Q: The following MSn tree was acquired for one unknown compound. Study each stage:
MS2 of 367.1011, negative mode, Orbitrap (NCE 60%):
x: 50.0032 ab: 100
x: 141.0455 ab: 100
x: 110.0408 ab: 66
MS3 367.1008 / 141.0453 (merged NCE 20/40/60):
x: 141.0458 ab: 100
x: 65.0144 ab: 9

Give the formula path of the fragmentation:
C19H13F2N4O2-, minus C10H8F2N2O2 gives C9H5N2-
Question: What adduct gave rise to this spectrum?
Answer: [M-H]-
Question: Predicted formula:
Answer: C19H14F2N4O2
Question: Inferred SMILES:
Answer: C=CC(=O)Nc1cc(NC(=O)c2cnn(-c3ccccc3F)c2)ccc1F
